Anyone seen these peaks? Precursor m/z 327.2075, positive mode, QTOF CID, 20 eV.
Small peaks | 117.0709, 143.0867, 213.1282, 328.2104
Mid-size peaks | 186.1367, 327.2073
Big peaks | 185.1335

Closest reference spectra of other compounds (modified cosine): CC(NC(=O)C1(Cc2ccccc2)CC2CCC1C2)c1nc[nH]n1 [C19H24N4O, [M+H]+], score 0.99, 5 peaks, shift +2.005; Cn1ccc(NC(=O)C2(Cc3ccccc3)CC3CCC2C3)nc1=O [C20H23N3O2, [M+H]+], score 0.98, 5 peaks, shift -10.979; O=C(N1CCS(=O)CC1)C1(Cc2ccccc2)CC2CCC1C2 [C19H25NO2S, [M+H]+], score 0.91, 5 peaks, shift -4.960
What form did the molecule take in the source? [M+H]+
From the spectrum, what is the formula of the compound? C20H26N2O2
Q: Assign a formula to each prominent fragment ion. 213.1282 C15H17O+, 185.1335 C14H17+
Elucidated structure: NC(=O)C1CCN(C(=O)C2(Cc3ccccc3)CC3CCC2C3)C1
